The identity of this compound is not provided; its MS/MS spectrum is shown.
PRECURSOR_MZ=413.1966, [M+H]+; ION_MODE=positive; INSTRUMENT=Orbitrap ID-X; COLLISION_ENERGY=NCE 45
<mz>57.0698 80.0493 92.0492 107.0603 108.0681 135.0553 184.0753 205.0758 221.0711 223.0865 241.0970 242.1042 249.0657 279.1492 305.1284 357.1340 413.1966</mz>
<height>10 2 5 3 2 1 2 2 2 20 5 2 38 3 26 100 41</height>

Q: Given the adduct [M+H]+, what is the neutral mass? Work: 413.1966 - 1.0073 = 412.1893 Da.
57 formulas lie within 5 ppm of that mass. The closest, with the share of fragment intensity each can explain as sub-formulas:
C22H28ClF3N2 0.0 ppm, 86%
C15H30F2N6OS2 +0.6 ppm, 86%
C25H24N4O2 -1.5 ppm, 100%
C18H24N10S -3.1 ppm, 86%
The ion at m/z 221.0711 discriminates the candidates: C25H24N4O2 gives C14H9N2O+, while C18H24N10S offers no subformula.
Fragment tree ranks C25H24N4O2 first (-1.5 ppm, RDBE 16).
Here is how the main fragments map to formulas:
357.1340 C21H17N4O2+, loss of butene (C4H8)
305.1284 C19H17N2O2+, loss of C6H8N2
279.1492 C18H19N2O+, loss of C7H6N2O
249.0657 C15H9N2O2+, loss of C10H16N2
223.0865 C14H11N2O+, loss of C11H14N2O
92.0492 C6H6N+, loss of C19H19N3O2
57.0698 C4H9+, loss of C21H16N4O2; butyl cation
Bond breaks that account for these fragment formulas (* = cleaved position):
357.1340 *n1c(=O)c(-c2ccc(C(=O)NCc3ccncc3)cc2)nc2ccccc21
305.1284 *C(=O)c1ccc(-c2nc3ccccc3n(CC(C)C)c2=O)cc1
279.1492 *c1ccc(-c2nc3ccccc3n(CC(C)C)c2=O)cc1
249.0657 *C(=O)c1ccc(-c2nc3ccccc3n(*)c2=O)cc1
So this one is 4-[4-(2-METHYLPROPYL)-3-OXO-3,4-DIHYDROQUINOXALIN-2-YL]-N-[(PYRIDIN-4-YL)METHYL]BENZAMIDE, C25H24N4O2, with SMILES CC(C)Cn1c(=O)c(-c2ccc(C(=O)NCc3ccncc3)cc2)nc2ccccc21.
